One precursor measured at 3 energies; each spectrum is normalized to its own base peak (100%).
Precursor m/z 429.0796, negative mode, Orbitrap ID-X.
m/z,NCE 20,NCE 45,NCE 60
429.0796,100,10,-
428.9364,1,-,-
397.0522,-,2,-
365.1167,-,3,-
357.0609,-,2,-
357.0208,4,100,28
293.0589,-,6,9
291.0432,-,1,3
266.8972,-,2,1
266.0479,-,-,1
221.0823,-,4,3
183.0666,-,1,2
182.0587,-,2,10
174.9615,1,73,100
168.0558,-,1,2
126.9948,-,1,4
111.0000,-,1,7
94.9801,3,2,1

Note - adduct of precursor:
[M-H]-
Write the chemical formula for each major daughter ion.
357.0208 C16H10ClN4O2S-
What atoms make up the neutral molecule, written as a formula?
C20H19ClN4O3S
Top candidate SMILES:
c1(S(=O)(=O)c2ccc(Cl)cc2)c(N)n(CCCOC)c2nc3ccccc3nc12
